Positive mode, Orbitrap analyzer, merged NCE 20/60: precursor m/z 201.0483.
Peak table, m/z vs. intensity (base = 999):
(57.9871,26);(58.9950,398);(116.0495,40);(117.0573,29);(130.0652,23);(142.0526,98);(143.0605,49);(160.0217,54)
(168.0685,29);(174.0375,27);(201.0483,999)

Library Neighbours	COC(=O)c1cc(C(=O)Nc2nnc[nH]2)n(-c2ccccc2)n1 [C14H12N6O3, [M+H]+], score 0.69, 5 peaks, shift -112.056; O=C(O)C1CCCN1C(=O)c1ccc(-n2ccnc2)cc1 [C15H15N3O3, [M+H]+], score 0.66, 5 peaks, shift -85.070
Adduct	[M+H]+
Neutral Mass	200.0408
Candidate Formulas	C5H7F3N2O3 (+0.7 ppm), C11H8N2S (+1.0 ppm), C10H10ClFO (+3.0 ppm), C9H10FO2P (+3.9 ppm); 7 CHNOPSFCl formulas within 5 ppm
Formula	C11H8N2S
Precursor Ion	C11H9N2S+
Class	Indoles and derivatives / Indoles
Smiles	c1ccc2c(-c3nccs3)c[nH]c2c1
Name	Camalexin
Reported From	Camelina sativa, Arabidopsis thaliana
